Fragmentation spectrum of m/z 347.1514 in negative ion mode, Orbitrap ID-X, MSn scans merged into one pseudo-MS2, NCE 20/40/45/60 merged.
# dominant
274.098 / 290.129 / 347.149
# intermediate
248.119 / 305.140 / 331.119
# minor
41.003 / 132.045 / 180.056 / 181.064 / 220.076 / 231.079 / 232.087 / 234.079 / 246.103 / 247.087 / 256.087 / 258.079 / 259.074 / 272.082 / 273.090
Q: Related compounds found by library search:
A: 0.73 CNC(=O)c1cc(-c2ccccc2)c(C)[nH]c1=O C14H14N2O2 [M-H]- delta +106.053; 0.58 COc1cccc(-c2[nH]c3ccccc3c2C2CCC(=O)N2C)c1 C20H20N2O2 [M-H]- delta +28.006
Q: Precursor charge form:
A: [M-H]-
Q: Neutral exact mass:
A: 348.1586
Q: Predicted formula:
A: C20H20N4O2
Q: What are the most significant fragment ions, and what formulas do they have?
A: 331.119 C19H15N4O2-, 305.140 C18H17N4O-, 290.129 C18H16N3O-, 274.098 C17H12N3O-, 248.119 C16H14N3-
Q: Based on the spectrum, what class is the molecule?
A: Organoheterocyclic compounds > Pyridines and derivatives > Bipyridines and oligopyridines
Q: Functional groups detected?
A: amide; phenol; benzene ring; pyridine
Q: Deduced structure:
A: c1cc(O)ccc1-c1c(N)ncc(-c2ccc(C(=O)NC)nc2)c1CC
